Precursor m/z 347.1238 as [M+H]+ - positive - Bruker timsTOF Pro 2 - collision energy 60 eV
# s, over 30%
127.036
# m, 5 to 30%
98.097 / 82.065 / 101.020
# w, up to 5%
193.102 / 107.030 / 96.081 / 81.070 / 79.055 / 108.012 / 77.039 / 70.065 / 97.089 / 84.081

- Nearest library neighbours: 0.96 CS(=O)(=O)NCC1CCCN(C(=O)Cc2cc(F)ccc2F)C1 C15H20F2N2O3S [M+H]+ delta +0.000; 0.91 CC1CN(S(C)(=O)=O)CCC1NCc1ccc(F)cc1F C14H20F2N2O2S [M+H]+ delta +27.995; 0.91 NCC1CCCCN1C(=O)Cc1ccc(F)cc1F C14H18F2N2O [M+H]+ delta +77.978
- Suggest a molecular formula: C15H20F2N2O3S
- Formula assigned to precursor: C15H21F2N2O3S+
- Candidate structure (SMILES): O=C(Cc1c(F)cccc1F)N1CCCC(CNS(C)(=O)=O)C1
- What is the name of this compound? N-({1-[2-(2,6-difluorophenyl)acetyl]piperidin-3-yl}methyl)methanesulfonamide
